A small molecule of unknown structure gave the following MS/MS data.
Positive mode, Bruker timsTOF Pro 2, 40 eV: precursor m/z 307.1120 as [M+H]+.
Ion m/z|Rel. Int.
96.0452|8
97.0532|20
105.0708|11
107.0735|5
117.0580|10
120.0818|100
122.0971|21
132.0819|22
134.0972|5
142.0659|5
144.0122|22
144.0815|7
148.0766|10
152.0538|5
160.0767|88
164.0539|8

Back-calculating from [M+H]+, 307.1120 - 1.0073 yields a neutral mass of 306.1047 Da.
53 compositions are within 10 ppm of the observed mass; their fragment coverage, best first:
C15H18N2O3S +3.0 ppm, 100%
C9H19N6O2PS +6.3 ppm, 100%
C13H12F2N6O +2.1 ppm, 96%
Rather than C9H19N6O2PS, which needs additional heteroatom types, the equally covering C15H18N2O3S is selected (+3.0 ppm, RDBE 8).
Here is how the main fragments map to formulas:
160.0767 C10H10NO+, loss of C5H9NO2S
144.0122 C5H6NO2S+, loss of C10H13NO
132.0819 C9H10N+, loss of C6H9NO3S
122.0971 C8H12N+, loss of C7H7NO3S
120.0818 C8H10N+, loss of C7H9NO3S
105.0708 C8H9+, loss of C7H10N2O3S
97.0532 C5H7NO+, loss of C10H12NO2S
The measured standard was N-(2,6-dimethylphenyl)-2-[(5-methyl-1,2-oxazol-3-yl)methanesulfinyl]acetamide (C15H18N2O3S), SMILES Cc1cc(CS(=O)CC(=O)Nc2c(C)cccc2C)no1.
